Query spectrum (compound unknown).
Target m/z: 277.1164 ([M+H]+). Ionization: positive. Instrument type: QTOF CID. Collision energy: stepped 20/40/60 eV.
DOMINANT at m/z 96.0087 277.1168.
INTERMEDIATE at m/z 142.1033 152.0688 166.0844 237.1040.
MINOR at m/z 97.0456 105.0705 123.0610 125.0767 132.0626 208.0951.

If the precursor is [M+H]+, then M = 277.1164 - 1.0073 = 276.1091 Da.
10 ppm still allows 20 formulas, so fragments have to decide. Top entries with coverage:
C12H15F3N2O2 +2.0 ppm, 77%
C10H12N8O2 +2.9 ppm, 63%
C9H16N4O6 +7.7 ppm, 63%
The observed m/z 142.1033 matches C8H13FN+, which is contained in C12H15F3N2O2 and absent from C10H12N8O2.
Formula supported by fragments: C12H15F3N2O2, +2.0 ppm, RDBE 5.
Identify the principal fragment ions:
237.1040 C12H14FN2O2+, loss of F2H2
166.0844 C7H11F3N+, loss of C5H5NO2
152.0688 C6H9F3N+, loss of C6H7NO2
142.1033 C8H13FN+, loss of C4H3F2NO2
96.0087 C4H2NO2+, loss of C8H14F3N
These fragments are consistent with 3,3-dimethyl-1-(1,2-oxazole-3-carbonyl)-4-(trifluoromethyl)piperidine, C12H15F3N2O2 (CC1(C)CN(C(=O)c2ccon2)CCC1C(F)(F)F).
